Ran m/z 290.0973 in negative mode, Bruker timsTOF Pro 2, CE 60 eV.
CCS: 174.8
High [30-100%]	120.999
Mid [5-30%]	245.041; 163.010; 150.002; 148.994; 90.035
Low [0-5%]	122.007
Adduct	[M-H]-
Formula	C14H17N3O2S
Name	2-[3-(dimethylamino)pyrrolidine-1-carbonyl]-1,3-benzothiazol-6-ol
Smiles	CN(C)C1CCN(C(=O)c2nc3ccc(O)cc3s2)C1
